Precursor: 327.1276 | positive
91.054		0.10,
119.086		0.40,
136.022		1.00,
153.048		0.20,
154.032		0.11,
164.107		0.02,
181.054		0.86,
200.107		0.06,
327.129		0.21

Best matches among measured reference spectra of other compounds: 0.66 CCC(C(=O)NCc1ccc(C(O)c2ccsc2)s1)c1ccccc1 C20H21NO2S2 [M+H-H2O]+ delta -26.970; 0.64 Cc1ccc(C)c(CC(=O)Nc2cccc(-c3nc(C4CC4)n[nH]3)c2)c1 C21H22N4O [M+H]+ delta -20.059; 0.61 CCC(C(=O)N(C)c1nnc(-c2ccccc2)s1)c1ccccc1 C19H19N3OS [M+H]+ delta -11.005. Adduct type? [M+H]+. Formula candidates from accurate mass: C17H18N4OS (+0.6 ppm), C13H23FO6S (+1.2 ppm), C16H20ClFN2O2 (+1.8 ppm), C15H20FN2O3P (+2.3 ppm), C8H18F4N4O5 (-3.1 ppm); 25 CHNOPSFCl formulas within 5 ppm. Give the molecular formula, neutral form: C17H18N4OS. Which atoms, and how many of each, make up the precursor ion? C17H19N4OS+. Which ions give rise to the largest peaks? 181.054 C7H9N4S+, 119.086 C9H11+, 91.054 C7H7+. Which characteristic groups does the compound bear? amide; benzene ring; thiophene. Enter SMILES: CCC(C(=O)NCc1cn(-c2cccs2)nn1)c1ccccc1. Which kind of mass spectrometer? Orbitrap ID-X. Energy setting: NCE 20.
